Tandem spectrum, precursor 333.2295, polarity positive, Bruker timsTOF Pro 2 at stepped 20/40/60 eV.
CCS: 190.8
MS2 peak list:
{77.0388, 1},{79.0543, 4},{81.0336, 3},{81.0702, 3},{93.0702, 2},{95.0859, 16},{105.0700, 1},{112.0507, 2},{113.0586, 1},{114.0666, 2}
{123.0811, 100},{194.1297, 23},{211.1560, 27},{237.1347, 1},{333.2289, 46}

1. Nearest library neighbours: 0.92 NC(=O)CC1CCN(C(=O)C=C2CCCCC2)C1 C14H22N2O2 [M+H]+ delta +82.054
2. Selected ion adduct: [M+H]+
3. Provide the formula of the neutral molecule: C18H28N4O2
4. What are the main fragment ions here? 211.1560 C10H19N4O+, 194.1297 C10H16N3O+, 123.0811 C8H11O+
5. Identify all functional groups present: amide
6. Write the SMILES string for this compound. C(C(=O)NC1CCCCC1Cc1n[nH]c(=O)n1C)=C1CCCCC1
7. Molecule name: 2-cyclohexylidene-N-[(1R,2R)-2-[(4-methyl-5-oxo-4,5-dihydro-1H-1,2,4-triazol-3-yl)methyl]cyclohexyl]acetamide
